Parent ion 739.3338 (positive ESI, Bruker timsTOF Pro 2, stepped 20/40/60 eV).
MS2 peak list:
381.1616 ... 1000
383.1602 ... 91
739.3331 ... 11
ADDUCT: [2M+Na]+
FORMULA: C20H26N2O2S
